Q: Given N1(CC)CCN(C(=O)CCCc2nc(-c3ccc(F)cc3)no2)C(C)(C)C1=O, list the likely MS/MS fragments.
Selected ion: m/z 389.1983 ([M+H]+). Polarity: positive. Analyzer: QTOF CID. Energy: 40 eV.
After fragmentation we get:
intense (>30%):
205.078 191.063 167.119 140.108 137.052 129.140 126.092
moderate (5-30%):
304.148 303.161 233.073 163.032 162.072 157.135 151.067 140.071 139.124 112.076 100.076 98.061 72.082
Ion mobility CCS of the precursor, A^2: 194.6
